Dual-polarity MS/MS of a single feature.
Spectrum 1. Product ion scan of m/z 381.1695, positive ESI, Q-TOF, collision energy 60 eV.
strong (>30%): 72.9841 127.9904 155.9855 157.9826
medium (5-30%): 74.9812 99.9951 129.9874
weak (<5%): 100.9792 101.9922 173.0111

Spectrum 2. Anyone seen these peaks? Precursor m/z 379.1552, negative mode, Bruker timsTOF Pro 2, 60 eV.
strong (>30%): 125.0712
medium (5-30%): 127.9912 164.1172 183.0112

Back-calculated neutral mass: 380.1622 from 381.1695 as [M+H]+, 380.1625 from 379.1552 as [M-H]-.
- What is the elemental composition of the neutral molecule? C18H25ClN4O3
- Can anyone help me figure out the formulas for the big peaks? from the [M+H]+ precursor, 155.9855 C6H3ClNO2+, 127.9904 C5H3ClNO+, 99.9951 C4H3ClN+
- Structural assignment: CC(C)Oc1ncc(C(=O)NC(C)(C)c2noc(C(C)(C)C)n2)cc1Cl
- Compound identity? N-[2-(5-tert-butyl-1,2,4-oxadiazol-3-yl)propan-2-yl]-5-chloro-6-(propan-2-yloxy)pyridine-3-carboxamide
